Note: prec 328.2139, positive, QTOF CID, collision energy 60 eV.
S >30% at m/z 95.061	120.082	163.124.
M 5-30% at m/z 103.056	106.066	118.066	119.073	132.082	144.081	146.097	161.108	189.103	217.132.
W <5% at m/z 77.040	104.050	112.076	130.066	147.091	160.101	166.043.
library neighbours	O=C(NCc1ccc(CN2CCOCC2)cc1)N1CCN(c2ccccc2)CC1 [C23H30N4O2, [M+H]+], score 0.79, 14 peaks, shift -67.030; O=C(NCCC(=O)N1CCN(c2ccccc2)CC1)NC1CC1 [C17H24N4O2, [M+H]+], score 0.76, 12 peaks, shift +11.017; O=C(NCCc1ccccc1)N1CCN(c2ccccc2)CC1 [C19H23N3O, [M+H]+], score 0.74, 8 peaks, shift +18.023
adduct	[M+H]+
neutral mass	327.2059
candidate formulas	C18H25N5O (+2.2 ppm), C16H30N3O2P (-2.9 ppm), C11H30N5O4P (+9.4 ppm); 17 CHNOPSFCl formulas within 10 ppm
formula	C18H25N5O
smiles	Cc1n[nH]cc1CNCCC(=O)N1CCN(c2ccccc2)CC1
